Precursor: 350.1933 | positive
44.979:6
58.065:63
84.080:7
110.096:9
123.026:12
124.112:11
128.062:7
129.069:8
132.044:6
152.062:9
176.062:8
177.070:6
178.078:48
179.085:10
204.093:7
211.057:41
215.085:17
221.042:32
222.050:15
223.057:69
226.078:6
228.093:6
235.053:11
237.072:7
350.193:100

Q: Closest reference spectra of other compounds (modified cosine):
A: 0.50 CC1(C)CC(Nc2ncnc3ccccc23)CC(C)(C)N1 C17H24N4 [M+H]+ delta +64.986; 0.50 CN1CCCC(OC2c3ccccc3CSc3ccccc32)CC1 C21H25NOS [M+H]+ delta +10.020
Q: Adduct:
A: [M+H-H2O]+
Q: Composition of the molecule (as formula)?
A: C23H29NOS
Q: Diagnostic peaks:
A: 58.065 = dimethyliminium
Q: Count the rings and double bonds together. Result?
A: 10
Q: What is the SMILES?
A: CN(C)CC1CCCCC1C1(O)c2ccccc2CSc2ccccc21
Q: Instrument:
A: Orbitrap ID-X, MSn scans merged into one pseudo-MS2
Q: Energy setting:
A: NCE 20/40/45/60 merged
